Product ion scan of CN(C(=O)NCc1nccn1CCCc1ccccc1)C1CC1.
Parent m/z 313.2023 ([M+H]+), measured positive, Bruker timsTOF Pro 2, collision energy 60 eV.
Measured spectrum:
[81.0453,24] [C4H5N2+]
[91.0547,100] [C7H7+]
[95.0609,13] [C5H7N2+]
[103.0548,6] [C8H7+]
[115.0550,2]
[117.0702,2] [C9H9+]
[130.0661,7]
[143.0739,3]
[144.0814,4]
[156.0702,2]
[169.0771,15]
[171.0925,12]
[199.1240,4] [C13H15N2+]
CCS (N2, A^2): 174.9
